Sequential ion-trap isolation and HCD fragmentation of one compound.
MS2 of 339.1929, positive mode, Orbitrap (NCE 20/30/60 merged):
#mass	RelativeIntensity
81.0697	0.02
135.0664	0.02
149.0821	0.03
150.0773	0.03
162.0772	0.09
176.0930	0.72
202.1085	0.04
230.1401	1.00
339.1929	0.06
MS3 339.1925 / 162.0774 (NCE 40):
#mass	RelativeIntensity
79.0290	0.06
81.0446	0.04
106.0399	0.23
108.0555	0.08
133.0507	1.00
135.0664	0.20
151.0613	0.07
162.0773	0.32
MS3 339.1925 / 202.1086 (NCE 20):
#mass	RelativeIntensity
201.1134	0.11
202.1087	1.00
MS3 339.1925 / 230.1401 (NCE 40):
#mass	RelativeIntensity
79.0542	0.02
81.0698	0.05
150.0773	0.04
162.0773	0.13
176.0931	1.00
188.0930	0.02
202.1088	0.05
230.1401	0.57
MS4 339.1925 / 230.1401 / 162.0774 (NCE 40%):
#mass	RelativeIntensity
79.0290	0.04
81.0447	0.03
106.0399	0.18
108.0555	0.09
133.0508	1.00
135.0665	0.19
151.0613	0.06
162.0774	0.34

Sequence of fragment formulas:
C18H23N6O+, minus C11H15NO gives C7H8N5+
C18H23N6O+, minus C8H11NO gives C10H12N5+
C18H23N6O+, minus C6H7NO gives C12H16N5+, minus C5H8 gives C7H8N5+
adduct: [M+H]+
formula: C18H22N6O
smiles: Cc1cccc(OCC2CCCN(c3ncnc4c3ncn4C)C2)n1
